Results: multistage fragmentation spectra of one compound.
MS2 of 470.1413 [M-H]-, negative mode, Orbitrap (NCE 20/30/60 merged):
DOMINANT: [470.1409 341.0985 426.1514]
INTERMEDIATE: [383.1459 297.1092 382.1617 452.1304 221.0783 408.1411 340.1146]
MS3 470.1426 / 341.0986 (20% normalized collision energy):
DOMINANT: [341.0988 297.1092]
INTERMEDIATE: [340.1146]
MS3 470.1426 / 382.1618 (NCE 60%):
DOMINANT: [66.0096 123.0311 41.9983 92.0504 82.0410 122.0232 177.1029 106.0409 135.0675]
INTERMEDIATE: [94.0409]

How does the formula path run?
C20H20N7O7-, minus C5H7NO3 gives C15H13N6O4-
C20H20N7O7-, minus C2O4 gives C18H20N7O3-
- Proposed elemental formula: C20H21N7O7
- Which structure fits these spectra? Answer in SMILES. Nc1nc(=O)c2c([nH]1)NCC1CN(c3ccc(C(=O)NC(CCC(=O)O)C(=O)O)cc3)C(=O)N21
